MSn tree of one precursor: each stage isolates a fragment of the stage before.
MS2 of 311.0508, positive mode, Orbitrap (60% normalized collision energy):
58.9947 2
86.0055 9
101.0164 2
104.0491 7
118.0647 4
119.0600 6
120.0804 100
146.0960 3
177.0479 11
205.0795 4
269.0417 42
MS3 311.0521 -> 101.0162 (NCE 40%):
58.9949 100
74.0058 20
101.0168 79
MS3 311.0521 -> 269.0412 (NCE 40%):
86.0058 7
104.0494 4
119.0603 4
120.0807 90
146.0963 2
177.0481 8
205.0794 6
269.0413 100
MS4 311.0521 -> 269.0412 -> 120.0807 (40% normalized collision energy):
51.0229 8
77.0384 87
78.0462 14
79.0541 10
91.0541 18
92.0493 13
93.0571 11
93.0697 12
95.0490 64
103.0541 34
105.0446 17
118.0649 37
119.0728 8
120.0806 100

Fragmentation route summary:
C13H15N2O3S2+ -(C2H2O)-> C11H13N2O2S2+ -(C3H3NO2S2)-> C8H10N+
Precursor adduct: [M+H]+. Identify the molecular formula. C13H14N2O3S2. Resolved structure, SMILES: CC(=O)N=C1SC2CS(=O)(=O)CC2N1c1ccccc1.
